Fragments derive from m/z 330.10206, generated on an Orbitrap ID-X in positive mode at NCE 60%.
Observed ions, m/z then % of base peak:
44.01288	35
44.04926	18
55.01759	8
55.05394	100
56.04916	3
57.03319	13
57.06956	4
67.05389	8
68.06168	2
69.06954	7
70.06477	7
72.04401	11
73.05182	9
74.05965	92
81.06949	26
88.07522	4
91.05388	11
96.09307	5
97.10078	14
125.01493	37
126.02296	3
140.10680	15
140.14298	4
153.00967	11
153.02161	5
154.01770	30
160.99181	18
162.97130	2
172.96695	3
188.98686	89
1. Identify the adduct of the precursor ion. [M+H]+
2. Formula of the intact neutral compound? C16H21Cl2NO2
3. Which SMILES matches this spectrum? CC(Oc1ccc(Cl)cc1Cl)C(=O)NC1CCCCCC1
